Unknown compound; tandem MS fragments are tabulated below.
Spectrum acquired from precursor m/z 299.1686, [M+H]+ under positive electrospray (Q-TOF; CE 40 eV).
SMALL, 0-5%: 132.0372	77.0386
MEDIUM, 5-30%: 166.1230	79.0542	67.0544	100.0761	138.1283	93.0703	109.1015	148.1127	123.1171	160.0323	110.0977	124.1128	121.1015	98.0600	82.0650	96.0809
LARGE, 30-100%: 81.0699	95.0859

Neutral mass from [M+H]+: 299.1686 - 1.0073 = 298.1613 Da.
There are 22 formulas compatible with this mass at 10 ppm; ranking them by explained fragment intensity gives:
C14H20F2N4O +2.7 ppm, 100%
C9H18N10O2 -0.3 ppm, 96%
C13H22N4O4 -9.3 ppm, 96%
C17H19FN4 +6.5 ppm, 94%
We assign C14H20F2N4O, which fits the MS/MS peaks best (+2.7 ppm; RDBE = 6).
With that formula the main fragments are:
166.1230 C10H16NO+, loss of C4H5F2N3
138.1283 C9H16N+, loss of C5H5F2N3O
109.1015 C8H13+, loss of C6H8F2N4O
100.0761 C5H10NO+, loss of C9H11F2N3
95.0859 C7H11+, loss of C7H10F2N4O
93.0703 C7H9+, loss of C7H12F2N4O
81.0699 C6H9+, loss of C8H12F2N4O
79.0542 C6H7+, loss of C8H14F2N4O
67.0544 C5H7+, loss of C9H14F2N4O
Which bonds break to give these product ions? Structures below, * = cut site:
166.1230 *C(=O)N1CCC(C)C2(CCC2)C1
138.1283 *N1CCC(C)C2(CCC2)C1
81.0699 *C(C)C1(*)CCC1
79.0542 *C(C)C1(*)CCC1
The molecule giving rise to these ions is CC1CCN(C(=O)Nc2cnn(C(F)F)c2)CC12CCC2 (C14H20F2N4O).
